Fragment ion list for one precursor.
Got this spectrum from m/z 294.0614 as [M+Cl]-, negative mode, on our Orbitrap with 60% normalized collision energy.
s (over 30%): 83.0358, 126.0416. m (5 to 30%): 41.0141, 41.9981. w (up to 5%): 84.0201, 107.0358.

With [M+Cl]- as the ion type, we get M = 294.0614 - 34.9694 = 259.0920.
Accurate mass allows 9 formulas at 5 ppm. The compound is C8H13N5O5 (+1.3 ppm, 5 rings plus double bonds).
Taking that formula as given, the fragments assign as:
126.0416 C3H4N5O-, loss of C5H9ClO4
107.0358 C4H3N4-, loss of C4H10ClNO5
83.0358 C2H3N4-, loss of C6H10ClNO5
41.9981 CNO-, loss of C7H13ClN4O4; cyanate
Interpreted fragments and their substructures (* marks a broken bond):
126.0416 *n1c(N)nc(N)nc1=O
What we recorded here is 6-Amino-5-azacytidine, with formula C8H13N5O5 and SMILES Nc1nc(N)n(C2OC(CO)C(O)C2O)c(=O)n1.
